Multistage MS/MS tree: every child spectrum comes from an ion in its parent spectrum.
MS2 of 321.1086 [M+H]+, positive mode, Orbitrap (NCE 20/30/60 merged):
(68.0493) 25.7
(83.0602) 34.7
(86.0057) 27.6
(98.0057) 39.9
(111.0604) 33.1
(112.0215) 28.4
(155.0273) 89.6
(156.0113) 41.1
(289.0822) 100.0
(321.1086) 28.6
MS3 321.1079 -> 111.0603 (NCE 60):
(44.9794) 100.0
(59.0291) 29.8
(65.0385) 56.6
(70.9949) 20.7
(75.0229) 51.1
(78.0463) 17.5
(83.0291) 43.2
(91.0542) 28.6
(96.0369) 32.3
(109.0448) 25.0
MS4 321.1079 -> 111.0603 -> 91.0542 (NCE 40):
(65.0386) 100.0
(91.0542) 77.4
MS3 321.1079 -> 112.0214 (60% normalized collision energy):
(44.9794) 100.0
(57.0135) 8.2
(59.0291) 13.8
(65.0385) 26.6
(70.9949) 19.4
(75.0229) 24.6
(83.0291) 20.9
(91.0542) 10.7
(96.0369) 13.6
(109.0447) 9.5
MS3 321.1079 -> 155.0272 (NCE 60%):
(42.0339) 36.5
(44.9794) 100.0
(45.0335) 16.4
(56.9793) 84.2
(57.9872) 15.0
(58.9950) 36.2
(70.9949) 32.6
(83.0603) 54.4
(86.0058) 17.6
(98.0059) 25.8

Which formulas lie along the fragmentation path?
C13H19F2N2O3S+ -(C6H11FN2O3S)-> C7H8F+ -(FH)-> C7H7+
C13H19F2N2O3S+ -(C8H13F2NO3)-> C5H6NS+
C13H19F2N2O3S+ -(C7H12F2O2)-> C6H7N2OS+
Question: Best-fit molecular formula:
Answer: C13H18F2N2O3S
Question: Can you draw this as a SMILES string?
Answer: COCc1ncc(C(=O)NCC2(O)CCC(F)(F)CC2)s1
